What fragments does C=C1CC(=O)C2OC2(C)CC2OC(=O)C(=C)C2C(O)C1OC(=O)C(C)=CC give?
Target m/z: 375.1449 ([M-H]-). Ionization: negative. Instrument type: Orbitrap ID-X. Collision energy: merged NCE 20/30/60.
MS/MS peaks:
strong (>30%): 99.0448 [C5H7O2-]
medium (5-30%): 213.0914 [C14H13O2-] 195.0808 [C14H11O-] 163.0762
weak (<5%): 171.0810 [C12H11O-] 185.0967 [C13H13O-] 198.0678 151.0758
